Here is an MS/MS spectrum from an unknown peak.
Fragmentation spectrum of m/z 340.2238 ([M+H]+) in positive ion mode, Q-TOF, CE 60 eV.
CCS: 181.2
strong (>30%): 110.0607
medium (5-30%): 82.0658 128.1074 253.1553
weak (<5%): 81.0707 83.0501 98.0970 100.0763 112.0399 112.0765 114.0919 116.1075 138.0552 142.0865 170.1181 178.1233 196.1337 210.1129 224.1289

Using [M+H]+, the arithmetic 340.2238 - 1.0073 gives 339.2165 Da for M.
Q: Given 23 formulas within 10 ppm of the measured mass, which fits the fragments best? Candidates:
C10H29N9O2S +0.1 ppm, 38%
C17H29N3O4 +2.1 ppm, 100%
C15H26FN7O -5.2 ppm, 91%
C10H26FN9O3 +6.7 ppm, 40%
C22H29NO2 -9.7 ppm, 95%
Fragment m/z 253.1553 (C13H21N2O3+) is derivable from C17H29N3O4 only; C22H29NO2 lacks the atoms for it.
Fragments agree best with C17H29N3O4, which has 5 rings plus double bonds and a +2.1 ppm error.
Sub-formulas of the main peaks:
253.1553 C13H21N2O3+, loss of morpholine (C4H9NO)
128.1074 C7H14NO+, loss of C10H16N2O3
114.0919 C6H12NO+, loss of C11H18N2O3
110.0607 C6H8NO+, loss of C11H22N2O3
82.0658 C5H8N+, loss of C12H22N2O4
Record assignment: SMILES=C1C(C(=O)N2CCC(CO)CC2)CC(=O)N1CCN1CCOCC1; formula=C17H29N3O4
